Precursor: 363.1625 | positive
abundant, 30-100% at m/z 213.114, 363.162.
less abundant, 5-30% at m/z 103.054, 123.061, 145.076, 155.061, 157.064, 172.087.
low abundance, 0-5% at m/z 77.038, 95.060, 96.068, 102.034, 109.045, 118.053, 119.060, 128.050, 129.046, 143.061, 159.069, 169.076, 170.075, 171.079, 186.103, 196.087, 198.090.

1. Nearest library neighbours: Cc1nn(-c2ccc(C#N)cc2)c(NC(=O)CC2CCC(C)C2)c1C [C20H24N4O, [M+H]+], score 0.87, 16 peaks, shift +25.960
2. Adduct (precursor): [M+H]+
3. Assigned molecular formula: C21H19FN4O
4. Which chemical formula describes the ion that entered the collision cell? C21H20FN4O+
5. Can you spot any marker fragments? 109.045 = fluorobenzyl; 77.038 = phenyl
6. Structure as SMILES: Cc1nn(-c2ccc(C#N)cc2)c(NC(=O)CCc2cccc(F)c2)c1C
7. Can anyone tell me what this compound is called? N-[1-(4-cyanophenyl)-3,4-dimethyl-1H-pyrazol-5-yl]-3-(3-fluorophenyl)propanamide
8. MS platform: Bruker timsTOF Pro 2
9. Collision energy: stepped 20/40/60 eV
10. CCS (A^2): 187.0
